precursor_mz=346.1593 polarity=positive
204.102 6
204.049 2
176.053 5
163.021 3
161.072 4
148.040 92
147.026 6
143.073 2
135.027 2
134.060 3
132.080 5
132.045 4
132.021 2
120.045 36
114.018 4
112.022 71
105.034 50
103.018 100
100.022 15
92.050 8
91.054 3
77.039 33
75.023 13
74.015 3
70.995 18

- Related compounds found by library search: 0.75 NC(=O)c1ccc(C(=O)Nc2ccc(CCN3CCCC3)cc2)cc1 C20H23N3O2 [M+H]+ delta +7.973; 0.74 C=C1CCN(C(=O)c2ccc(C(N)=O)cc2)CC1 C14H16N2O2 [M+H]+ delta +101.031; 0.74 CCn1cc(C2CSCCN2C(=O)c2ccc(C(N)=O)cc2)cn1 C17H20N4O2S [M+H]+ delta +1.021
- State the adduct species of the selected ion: [M+H]+
- Molecular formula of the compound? C18H23N3O2S
- What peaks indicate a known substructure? 105.034 = benzoyl, 77.039 = phenyl
- Calculate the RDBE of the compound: 9
- Functional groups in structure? amide; benzene ring; thiazole
- Enter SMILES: Cc1ncc(CN(C)C(=O)c2ccc(C(=O)NC(C)(C)C)cc2)s1
- Instrument: Bruker timsTOF Pro 2
- Energy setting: 60 eV
- Collision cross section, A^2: 186.0
